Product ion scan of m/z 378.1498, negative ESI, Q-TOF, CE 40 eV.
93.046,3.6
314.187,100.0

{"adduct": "[M-H]-", "formula": "C18H25N3O4S", "precursor_ion": "C18H24N3O4S-", "smiles": "CC1(C)CN(C(=O)c2ccc(S(N)(=O)=O)nc2)CC2(CC3CCC2C3)O1"}
